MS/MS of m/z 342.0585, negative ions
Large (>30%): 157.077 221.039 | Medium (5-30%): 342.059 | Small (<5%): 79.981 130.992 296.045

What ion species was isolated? [M-H]-. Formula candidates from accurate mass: C13H17N3O4S2 (-0.8 ppm), C17H9N7S (+5.1 ppm), C8H15ClFN7O3S (+8.2 ppm), C14H15F2N3OS2 (+9.7 ppm); 96 CHNOPSFCl formulas within 10 ppm. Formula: C13H17N3O4S2. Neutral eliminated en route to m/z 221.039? C3H7NO2S. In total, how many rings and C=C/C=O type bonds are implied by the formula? 7. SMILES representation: Cc1cccc(-n2ccnc2S(=O)(=O)CCCS(N)(=O)=O)c1. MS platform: Bruker timsTOF Pro 2. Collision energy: 20 eV. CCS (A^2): 180.8.
